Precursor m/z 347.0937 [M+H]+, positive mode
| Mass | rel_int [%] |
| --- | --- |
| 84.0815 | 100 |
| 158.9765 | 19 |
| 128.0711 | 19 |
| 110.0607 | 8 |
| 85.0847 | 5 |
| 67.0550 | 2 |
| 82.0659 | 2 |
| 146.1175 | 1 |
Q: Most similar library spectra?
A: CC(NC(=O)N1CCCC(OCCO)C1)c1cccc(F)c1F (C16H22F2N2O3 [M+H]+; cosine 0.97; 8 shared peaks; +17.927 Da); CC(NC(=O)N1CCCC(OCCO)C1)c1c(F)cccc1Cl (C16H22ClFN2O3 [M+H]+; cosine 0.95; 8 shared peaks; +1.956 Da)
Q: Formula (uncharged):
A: C15H20Cl2N2O3
Q: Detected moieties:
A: alcohol, urea, benzene ring, piperidine, aryl chloride
Q: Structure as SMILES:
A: O=C(NCc1ccc(Cl)c(Cl)c1)N1CCCC(OCCO)C1
Q: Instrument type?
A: Bruker timsTOF Pro 2
Q: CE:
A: 40 eV
Q: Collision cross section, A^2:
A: 176.1
